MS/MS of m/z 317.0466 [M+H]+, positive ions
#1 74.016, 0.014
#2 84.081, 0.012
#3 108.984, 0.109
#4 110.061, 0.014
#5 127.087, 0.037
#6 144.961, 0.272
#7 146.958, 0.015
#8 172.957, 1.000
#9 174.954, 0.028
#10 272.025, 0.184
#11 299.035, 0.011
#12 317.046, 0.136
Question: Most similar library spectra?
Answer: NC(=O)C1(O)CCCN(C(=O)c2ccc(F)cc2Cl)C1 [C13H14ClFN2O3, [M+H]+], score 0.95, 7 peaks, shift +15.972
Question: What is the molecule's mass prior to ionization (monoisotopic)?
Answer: 316.0381
Question: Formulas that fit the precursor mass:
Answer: C9H6F6N4O2 (-0.5 ppm), C11H13ClN4O3S (-1.2 ppm), C18H9N2O2P (-2.7 ppm), C13H14Cl2N2O3 (+3.7 ppm), C9H6F2N6O5 (+8.1 ppm); 85 CHNOPSFCl formulas within 10 ppm
Question: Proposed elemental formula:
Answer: C13H14Cl2N2O3
Question: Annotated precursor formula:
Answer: C13H15Cl2N2O3+
Question: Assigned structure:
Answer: NC(=O)C1(O)CCCN(C(=O)c2ccc(Cl)cc2Cl)C1
Question: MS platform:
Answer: Bruker timsTOF Pro 2
Question: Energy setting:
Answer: 20/40/60 eV combined
Question: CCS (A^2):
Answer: 165.8
